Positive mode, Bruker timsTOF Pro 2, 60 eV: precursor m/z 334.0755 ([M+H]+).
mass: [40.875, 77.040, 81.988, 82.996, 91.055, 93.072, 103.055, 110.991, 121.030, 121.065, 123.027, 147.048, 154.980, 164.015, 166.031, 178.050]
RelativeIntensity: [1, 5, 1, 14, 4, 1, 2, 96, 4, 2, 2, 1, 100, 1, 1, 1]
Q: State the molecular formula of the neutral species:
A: C16H15NO5S
Q: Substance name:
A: 5-{[(2,3-dihydro-1,4-benzodioxin-2-yl)methyl](methyl)carbamoyl}thiophene-2-carboxylic acid
Q: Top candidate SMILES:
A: C(C1COc2ccccc2O1)N(C)C(=O)c1ccc(C(=O)O)s1
